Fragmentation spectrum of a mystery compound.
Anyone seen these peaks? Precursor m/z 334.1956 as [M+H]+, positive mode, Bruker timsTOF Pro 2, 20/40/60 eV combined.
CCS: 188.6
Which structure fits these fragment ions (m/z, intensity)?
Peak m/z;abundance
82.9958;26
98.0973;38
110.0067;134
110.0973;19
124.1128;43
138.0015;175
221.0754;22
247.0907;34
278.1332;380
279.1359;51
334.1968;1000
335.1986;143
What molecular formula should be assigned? C18H27N3OS
Deduced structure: CN1C2CCC1CN(C(=O)c1ccnc(SC(C)(C)C)c1)CC2
